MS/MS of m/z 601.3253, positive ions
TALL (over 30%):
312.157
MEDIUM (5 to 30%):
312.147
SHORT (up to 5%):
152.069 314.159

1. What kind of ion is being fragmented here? [2M+Na]+
2. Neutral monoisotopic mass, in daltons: 289.1678
3. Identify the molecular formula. C17H23NO3
4. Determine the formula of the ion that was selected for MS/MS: C34H46N2NaO6+
5. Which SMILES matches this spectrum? c1cc2c(cc1CC(=O)NC(C(=O)OC)C(C)C)CCC2
6. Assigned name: methyl 2-[2-(2,3-dihydro-1H-inden-5-yl)acetamido]-3-methylbutanoate
7. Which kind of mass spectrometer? Bruker timsTOF Pro 2
8. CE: 60 eV
9. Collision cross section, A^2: 256.4
